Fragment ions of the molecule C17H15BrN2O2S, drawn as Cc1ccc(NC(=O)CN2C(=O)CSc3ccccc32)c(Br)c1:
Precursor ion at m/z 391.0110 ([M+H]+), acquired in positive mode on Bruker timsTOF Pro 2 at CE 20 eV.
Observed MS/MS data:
150.038 | 23%
178.034 | 79%
206.029 | 100%
206.076 | 2%
207.023 | 8%
